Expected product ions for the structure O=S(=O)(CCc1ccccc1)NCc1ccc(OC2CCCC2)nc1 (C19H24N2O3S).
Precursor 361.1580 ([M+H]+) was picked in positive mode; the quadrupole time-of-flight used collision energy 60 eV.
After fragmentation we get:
(77.0268 6) | (77.0394 2) | (78.0344 7) | (79.0554 3) | (80.0502 15) | (95.0374 86) | (103.0548 4) | (105.0455 18) | (105.0707 16) | (106.0530 11) | (107.0609 12) | (108.0451 51) | (123.0559 100) | (125.0719 31) | (171.0231 5)
Collision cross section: 191.2
